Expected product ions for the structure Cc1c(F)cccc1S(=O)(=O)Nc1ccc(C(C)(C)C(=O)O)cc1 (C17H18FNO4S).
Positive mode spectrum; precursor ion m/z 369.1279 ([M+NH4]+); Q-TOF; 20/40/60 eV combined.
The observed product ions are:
93.0576:3 94.0653:2 106.0654:8 119.0733:2 134.0967:100 179.0947:80 306.0962:5 352.1023:5
CCS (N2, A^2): 184.1
